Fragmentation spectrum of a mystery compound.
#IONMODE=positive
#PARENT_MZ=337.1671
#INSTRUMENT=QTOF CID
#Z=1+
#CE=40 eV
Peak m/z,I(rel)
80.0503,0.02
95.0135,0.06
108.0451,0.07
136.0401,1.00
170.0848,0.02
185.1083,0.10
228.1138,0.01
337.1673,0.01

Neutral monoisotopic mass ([M+H]+): 337.1671 - 1.0073 = 336.1598 Da
Exam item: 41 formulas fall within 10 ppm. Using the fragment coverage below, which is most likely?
C16H21FN4O3 +0.2 ppm, 100%
C13H26Cl2N6 +0.7 ppm, 100%
C17H25N2O3P -1.4 ppm, 100%
C19H20N4O2 +3.6 ppm, 100%
C14H21ClN8 +6.1 ppm, 100%
On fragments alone C19H20N4O2 and C13H26Cl2N6 are a draw. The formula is C19H20N4O2 (+3.6 ppm, RDBE 12).
Explained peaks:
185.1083 C12H13N2+, loss of C7H8N2O2
136.0401 C7H6NO2+, loss of C12H15N3
108.0451 C6H6NO+, loss of C13H15N3O
Fragment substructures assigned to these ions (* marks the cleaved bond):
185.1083 *CCCC(C*)c1nc2ccccc2[nH]1
136.0401 *C(=O)c1ccc(OC)nc1
108.0451 *c1ccc(OC)nc1
Formula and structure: C19H20N4O2; COc1ccc(C(=O)N2CCCC(c3nc4ccccc4[nH]3)C2)cn1
